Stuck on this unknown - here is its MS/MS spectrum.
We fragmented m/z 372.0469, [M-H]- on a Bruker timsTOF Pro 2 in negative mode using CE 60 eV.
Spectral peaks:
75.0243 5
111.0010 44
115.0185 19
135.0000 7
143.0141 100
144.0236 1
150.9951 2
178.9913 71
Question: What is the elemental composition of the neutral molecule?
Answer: C19H16ClNO3S
Question: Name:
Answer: 6-chloro-N-{2-methyl-3-[(methylsulfanyl)methyl]phenyl}-4-oxo-4H-chromene-2-carboxamide
Question: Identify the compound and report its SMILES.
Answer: CSCc1cccc(NC(=O)c2cc(=O)c3cc(Cl)ccc3o2)c1C
